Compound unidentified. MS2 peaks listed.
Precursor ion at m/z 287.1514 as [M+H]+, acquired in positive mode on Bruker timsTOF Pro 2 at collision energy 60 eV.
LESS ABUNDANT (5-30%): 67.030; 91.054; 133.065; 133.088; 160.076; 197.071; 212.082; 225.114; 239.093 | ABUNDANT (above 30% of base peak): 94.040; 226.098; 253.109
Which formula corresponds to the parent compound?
C15H18N4O2
Connectivity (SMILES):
N(C(=O)c1nccnc1N)c1cc(C(C)(C)C)ccc1O
